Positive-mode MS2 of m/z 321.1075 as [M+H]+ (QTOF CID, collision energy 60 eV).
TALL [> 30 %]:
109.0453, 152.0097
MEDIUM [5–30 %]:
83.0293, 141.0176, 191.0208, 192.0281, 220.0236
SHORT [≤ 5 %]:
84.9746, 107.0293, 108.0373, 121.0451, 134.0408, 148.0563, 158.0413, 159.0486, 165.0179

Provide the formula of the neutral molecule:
C16H17FN2O2S
Does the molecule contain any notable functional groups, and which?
amide; methoxy; benzene ring; thiazole; aryl fluoride
Give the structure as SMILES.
COCC1CCN1C(=O)c1csc(Cc2ccccc2F)n1
